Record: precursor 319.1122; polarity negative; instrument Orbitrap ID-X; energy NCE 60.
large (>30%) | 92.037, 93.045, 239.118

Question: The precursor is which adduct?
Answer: [M-H]-
Question: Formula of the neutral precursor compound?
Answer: C16H20N2O3S
Question: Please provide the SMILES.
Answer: COc1ccc(C(C)(C)C)cc1S(=O)(=O)Nc1cccnc1
Question: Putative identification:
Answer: 5-tert-butyl-2-methoxy-N-pyridin-3-ylbenzenesulfonamide
